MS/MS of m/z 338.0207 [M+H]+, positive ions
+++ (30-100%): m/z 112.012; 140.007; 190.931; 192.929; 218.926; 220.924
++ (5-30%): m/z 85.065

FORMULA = C12H14BrF2NO3
SMILES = COCC(C)(O)CNC(=O)c1c(F)cc(Br)cc1F
INSTRUMENT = Bruker timsTOF Pro 2
COLLISION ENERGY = 60 eV
CCS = 161.2
